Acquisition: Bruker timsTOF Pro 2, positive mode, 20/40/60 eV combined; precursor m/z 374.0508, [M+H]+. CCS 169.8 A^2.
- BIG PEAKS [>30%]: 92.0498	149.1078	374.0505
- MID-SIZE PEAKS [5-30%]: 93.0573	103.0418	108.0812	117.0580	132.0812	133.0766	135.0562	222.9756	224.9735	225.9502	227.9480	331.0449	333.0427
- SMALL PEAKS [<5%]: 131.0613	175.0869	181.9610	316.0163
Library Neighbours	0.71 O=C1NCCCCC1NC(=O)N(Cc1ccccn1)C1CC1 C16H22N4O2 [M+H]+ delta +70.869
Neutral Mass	373.0426
Formula	C17H16BrN3O2
Neutral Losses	CHNO (isocyanic acid) to 331.0449
Smiles	N1(Cc2cccnc2)C(=O)NC2CC1(C)Oc1c(Br)cccc12
